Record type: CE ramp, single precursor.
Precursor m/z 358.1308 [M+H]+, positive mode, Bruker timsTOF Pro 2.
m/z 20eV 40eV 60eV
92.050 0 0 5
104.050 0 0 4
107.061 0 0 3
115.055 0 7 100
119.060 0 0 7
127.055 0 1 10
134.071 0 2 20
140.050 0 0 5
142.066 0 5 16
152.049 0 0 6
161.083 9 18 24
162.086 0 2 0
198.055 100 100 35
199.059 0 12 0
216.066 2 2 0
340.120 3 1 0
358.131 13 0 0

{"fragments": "198.055 C12H8NO2+; 161.083 C8H9N4+; 142.066 C10H8N+", "formula": "C20H15N5O2", "smiles": "O=C(Nc1ccc(-c2nnc[nH]2)cc1)c1ccc(-c2ccccc2)[nH]c1=O"}
